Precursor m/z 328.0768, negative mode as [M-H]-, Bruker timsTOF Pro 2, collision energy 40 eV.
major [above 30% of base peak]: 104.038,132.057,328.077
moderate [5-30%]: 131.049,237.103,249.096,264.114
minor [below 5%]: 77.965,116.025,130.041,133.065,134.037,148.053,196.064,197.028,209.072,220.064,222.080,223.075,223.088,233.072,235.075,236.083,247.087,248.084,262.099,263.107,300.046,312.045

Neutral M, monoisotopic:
329.0834
Formula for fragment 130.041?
C7H4N3-
What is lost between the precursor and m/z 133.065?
C7H5N3O2S
Which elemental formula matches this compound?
C16H15N3O3S
What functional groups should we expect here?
aniline nitrogen; nitrile; sulfonamide; benzene ring; pyridine
In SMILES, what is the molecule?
C1c2cc(S(=O)(=O)Nc3cc(C#N)cc(C)n3)ccc2OC1C
